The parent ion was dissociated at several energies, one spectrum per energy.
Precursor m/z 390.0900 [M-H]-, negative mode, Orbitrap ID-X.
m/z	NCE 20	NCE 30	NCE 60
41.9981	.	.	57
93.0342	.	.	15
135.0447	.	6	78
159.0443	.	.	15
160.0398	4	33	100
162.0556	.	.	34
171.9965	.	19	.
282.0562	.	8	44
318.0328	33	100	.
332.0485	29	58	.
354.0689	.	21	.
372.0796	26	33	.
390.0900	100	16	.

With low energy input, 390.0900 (C20H18ClFNO4-) is the prominent product ion; with high energy input, 160.0398 (C9H6NO2-) is.
Empirical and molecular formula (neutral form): C20H19ClFNO4
Structure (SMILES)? CC(=O)c1ccc2c(c1)C(NC(=O)c1ccc(F)c(Cl)c1)C(O)C(C)(C)O2
Best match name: Tonabersat
